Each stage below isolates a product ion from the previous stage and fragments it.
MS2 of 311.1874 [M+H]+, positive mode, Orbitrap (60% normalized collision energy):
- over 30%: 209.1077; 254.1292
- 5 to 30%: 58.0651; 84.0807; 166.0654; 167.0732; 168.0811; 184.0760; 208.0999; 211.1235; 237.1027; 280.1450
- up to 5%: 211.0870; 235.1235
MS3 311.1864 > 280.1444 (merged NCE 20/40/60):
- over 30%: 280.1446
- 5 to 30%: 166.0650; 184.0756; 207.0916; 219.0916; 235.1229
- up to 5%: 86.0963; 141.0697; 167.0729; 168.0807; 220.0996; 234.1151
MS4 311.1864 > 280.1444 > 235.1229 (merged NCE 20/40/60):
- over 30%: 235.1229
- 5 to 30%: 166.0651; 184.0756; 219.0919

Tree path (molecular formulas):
C18H23N4O+ -(CH5N)-> C17H18N3O+ -(CH3NO)-> C16H15N2+
FORMULA: C18H22N4O
SMILES: c1cccc(-c2cc(N3CCN(C)CC3)ncc2C(N)=O)c1C
